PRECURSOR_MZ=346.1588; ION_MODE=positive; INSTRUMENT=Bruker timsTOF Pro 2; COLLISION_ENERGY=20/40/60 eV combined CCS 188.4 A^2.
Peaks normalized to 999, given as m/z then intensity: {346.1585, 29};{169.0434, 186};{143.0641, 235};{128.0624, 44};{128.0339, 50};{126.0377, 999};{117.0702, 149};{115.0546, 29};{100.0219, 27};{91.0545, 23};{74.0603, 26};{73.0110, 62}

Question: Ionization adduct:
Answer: [M+H]+
Question: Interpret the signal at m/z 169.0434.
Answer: C7H9N2OS+
Question: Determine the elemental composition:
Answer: C18H23N3O2S
Question: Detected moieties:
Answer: urea, benzene ring, thiazole
Question: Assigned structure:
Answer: Cc1csc(C(C)NC(=O)NC2CCOC(c3ccccc3)C2)n1
